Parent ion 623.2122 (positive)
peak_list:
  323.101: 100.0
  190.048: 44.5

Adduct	[2M+Na]+
Formula	C16H16N2O4
Fragments	323.101 C16H16N2NaO4+
Smiles	O=C(O)CN(C(=O)c1noc2c1CCCC2)c1ccccc1
Instrument	Bruker timsTOF Pro 2
Collision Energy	stepped 20/40/60 eV
Ccs	244.0
